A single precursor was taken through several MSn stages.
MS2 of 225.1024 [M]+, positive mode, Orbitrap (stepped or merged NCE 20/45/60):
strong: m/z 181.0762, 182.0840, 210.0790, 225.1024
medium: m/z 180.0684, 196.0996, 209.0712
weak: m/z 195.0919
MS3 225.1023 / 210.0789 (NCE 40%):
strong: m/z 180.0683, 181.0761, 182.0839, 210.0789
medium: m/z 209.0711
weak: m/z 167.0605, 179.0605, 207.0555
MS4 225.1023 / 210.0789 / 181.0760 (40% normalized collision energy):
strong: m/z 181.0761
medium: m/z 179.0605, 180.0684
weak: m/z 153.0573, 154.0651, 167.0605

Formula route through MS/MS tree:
C14H13N2O+, minus CH3 gives C13H10N2O+, minus CHO gives C12H9N2+
- Give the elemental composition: C14H13N2O+
- So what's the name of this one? 1-methoxy-5-methylphenazin-5-ium
- Structure, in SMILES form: COc1cccc2c1nc1ccccc1[n+]2C
